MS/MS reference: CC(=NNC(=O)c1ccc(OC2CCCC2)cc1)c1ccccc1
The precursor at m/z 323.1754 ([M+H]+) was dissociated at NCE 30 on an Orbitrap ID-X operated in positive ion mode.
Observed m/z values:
#m/z, abundance
95.0492, 0.04
118.0652, 1.00
121.0285, 0.17
135.0918, 0.03
161.0710, 0.09
189.0911, 0.04
255.1131, 0.43
323.1758, 0.31
